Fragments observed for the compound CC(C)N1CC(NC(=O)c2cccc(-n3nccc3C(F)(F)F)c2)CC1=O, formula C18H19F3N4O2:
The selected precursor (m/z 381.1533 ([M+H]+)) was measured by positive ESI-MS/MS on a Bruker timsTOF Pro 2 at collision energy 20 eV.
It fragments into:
126.0918 [100]
381.1538 [57]
239.0434 [12]
84.0446 [5]
256.0703 [3]
